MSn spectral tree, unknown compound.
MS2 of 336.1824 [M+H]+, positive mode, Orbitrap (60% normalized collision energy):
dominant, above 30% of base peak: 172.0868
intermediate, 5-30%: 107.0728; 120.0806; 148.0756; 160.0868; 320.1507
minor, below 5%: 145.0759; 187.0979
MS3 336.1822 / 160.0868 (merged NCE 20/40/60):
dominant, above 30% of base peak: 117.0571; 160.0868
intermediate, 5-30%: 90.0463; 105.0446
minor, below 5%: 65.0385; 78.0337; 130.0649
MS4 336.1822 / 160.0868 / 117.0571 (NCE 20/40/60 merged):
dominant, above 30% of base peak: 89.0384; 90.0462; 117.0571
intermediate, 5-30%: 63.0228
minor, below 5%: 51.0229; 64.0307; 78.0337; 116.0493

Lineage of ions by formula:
C19H22N5O+, minus C10H12N2O gives C9H10N3+, minus CH3N2 gives C8H7N+
1. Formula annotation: C19H21N5O
2. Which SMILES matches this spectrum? CN(C)c1cccc(C(=O)NCc2cc(-c3cccnc3)nn2C)c1
